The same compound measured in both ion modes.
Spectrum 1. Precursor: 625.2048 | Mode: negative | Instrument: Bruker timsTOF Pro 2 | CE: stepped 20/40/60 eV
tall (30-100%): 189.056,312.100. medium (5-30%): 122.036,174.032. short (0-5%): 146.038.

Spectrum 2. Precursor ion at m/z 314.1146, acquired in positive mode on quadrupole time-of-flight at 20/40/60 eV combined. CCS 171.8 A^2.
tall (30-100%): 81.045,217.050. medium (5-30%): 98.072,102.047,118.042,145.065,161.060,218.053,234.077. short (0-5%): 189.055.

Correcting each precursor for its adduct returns 313.1060 from 625.2048 as [2M-H]-; 313.1073 from 314.1146 as [M+H]+.
Formula: C16H15N3O4. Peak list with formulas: from the [M+H]+ precursor, 234.077 C12H12NO4+; 217.050 C12H9O4+; 161.060 C10H9O2+; 98.072 C4H8N3+; 81.045 C4H5N2+. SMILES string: COc1ccc2c(CC(=O)NCc3cc[nH]n3)cc(=O)oc2c1.
